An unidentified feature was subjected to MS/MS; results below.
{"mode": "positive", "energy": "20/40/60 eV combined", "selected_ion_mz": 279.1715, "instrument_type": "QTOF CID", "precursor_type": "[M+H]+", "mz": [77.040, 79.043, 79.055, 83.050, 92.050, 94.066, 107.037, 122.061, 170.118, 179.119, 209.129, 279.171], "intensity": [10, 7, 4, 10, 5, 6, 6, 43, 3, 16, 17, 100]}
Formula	C15H22N2O3
Smiles	COc1cccc(CN2CC(C)OC3(CCOC3)C2)n1
Name	9-[(6-methoxypyridin-2-yl)methyl]-7-methyl-2,6-dioxa-9-azaspiro[4.5]decane
